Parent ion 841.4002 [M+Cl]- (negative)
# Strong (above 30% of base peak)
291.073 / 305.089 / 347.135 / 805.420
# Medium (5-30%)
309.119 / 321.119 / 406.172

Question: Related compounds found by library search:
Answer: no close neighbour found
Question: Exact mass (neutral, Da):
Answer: 806.4291
Question: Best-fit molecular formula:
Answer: C42H56F2N8O6
Question: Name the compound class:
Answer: Organic acids and derivatives > Carboxylic acids and derivatives > Amino acids, peptides, and analogues
Question: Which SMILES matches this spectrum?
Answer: CCC(NC(=O)C(C)NC)C(=O)N1CC(O)CC1Cc1c(-c2[nH]c3cc(F)ccc3c2CC2CC(O)CN2C(=O)C(CC)NC(=O)C(C)NC)[nH]c2cc(F)ccc12
Question: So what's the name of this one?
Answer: Birinapant
Question: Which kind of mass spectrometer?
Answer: Orbitrap ID-X
Question: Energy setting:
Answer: stepped or merged NCE 15/20/60
